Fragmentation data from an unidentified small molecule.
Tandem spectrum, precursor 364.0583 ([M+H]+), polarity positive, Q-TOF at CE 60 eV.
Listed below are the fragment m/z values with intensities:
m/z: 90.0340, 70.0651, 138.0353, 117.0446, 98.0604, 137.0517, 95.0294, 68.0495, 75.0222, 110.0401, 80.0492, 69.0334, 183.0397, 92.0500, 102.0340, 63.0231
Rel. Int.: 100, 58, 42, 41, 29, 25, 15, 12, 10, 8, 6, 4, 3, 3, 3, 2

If [M+H]+ is correct, the neutral compound is 364.0583 - 1.0073 = 363.0510 Da.
136 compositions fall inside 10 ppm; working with C13H12F3N3O4S (+2.6 ppm; RDBE 8).
Here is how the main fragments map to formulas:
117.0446 C7H5N2+, loss of C6H8F3NO4S
75.0222 C6H3+, loss of C7H10F3N3O4S
70.0651 C4H8N+, loss of C9H5F3N2O4S
68.0495 C4H6N+, loss of C9H7F3N2O4S
Answer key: 2-methyl-5-{3-[2-(trifluoromethoxy)phenyl]-1,2,4-oxadiazol-5-yl}-1lambda6,2-thiazolidine-1,1-dione (C13H12F3N3O4S); SMILES CN1CCC(c2nc(-c3ccccc3OC(F)(F)F)no2)S1(=O)=O
